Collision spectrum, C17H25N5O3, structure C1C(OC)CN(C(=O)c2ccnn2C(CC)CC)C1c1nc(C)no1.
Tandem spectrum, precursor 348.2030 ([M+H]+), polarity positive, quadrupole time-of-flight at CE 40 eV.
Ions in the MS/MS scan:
- SHORT [below 5%]: 68.0500 [C4H6N+], 162.0669 [C8H8N3O+]
- TALL [above 30% of base peak]: 95.0243 [C4H3N2O+], 100.0762 [C5H10NO+], 194.0928 [C9H12N3O2+]
CCS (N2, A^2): 179.6
